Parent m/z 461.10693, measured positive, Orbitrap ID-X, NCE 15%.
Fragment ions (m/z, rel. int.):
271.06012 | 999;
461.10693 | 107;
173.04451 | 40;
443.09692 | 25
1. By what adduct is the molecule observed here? [M+H]+
2. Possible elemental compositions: C22H20O11 (-2.0 ppm), C24H14F6N2O (-3.0 ppm), C13H27F2O11PS (+3.6 ppm), C11H22ClF5N8S2 (-4.6 ppm); 200 CHNOPSFCl formulas within 5 ppm
3. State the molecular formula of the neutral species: C22H20O11
4. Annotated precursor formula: C22H21O11+
5. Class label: Flavonoids
6. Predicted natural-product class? Shikimates and Phenylpropanoids > Flavonoids > Flavones
7. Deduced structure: C1(O)C(C(=O)OC)OC(Oc2cc3oc(-c4ccccc4)cc(=O)c3c(O)c2O)C(O)C1O
8. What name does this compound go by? Baicalin methyl ester
9. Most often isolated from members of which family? Lamiaceae
